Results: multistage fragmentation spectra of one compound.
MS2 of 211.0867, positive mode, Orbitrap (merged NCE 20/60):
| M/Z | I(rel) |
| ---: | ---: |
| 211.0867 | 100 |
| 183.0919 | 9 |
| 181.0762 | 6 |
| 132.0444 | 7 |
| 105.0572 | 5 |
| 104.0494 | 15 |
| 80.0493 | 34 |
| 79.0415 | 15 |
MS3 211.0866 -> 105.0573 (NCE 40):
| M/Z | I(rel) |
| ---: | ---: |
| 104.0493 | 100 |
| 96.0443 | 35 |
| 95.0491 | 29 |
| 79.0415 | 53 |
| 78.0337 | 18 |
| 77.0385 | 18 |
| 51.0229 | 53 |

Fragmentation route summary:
C13H11N2O+ -(C6H4NO)-> C7H7N+
Q: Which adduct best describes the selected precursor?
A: [M+H]+
Q: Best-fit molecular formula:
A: C13H10N2O
Q: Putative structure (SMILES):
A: O=C(C=Cc1cccnc1)c1ccncc1
